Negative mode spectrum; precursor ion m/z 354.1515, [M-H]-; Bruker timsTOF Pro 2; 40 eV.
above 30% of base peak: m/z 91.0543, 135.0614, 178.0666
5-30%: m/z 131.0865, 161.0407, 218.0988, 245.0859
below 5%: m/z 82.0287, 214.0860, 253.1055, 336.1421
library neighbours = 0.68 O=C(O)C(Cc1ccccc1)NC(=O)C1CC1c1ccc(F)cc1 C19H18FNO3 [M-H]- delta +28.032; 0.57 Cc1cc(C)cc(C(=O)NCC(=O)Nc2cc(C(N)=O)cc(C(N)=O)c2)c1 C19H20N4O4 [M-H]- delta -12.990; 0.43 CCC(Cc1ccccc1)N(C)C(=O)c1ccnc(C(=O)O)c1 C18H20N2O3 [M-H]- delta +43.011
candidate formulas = C21H22FNO3 (+1.1 ppm), C17H21N7S (+2.4 ppm), C16H25N3O4S (+6.2 ppm), C11H23ClF5N5 (+7.2 ppm), C16H28F3NS2 (-7.7 ppm); 55 CHNOPSFCl formulas within 10 ppm
formula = C21H22FNO3
rdbe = 11
name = 4-{[2-(3-fluorophenyl)cyclopropyl]formamido}-5-phenylpentanoic acid
smiles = C(=O)(O)CCC(Cc1ccccc1)NC(=O)C1CC1c1cccc(F)c1
